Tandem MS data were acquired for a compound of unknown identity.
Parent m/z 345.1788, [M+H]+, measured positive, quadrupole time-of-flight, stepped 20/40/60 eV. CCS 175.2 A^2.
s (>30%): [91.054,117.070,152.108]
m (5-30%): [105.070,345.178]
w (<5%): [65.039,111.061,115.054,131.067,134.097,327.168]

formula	C17H23F3N2O2
groups	alcohol; urea; benzene ring; trifluoromethyl
smiles	C1CCC(NC(=O)NC(CO)Cc2ccccc2)CC1C(F)(F)F
name	3-[(2S)-1-hydroxy-3-phenylpropan-2-yl]-1-[3-(trifluoromethyl)cyclohexyl]urea
